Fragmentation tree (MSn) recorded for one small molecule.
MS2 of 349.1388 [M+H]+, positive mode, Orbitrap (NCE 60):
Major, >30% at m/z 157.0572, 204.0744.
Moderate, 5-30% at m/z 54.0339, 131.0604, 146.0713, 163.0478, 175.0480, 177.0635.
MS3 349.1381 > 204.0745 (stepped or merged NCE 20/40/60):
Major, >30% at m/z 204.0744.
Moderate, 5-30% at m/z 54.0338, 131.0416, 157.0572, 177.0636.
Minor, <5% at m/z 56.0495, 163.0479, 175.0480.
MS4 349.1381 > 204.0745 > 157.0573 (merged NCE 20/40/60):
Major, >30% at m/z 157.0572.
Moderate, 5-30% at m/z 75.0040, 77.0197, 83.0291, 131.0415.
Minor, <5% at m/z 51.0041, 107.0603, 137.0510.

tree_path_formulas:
C16H16F3N6+ -(C8H7N3)-> C8H9F3N3+ -(CH2FN)-> C7H7F2N2+
Write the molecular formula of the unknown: C16H15F3N6. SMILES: FC(F)(F)c1cc2n(n1)CCN(Cc1nncn1-c1ccccc1)C2.
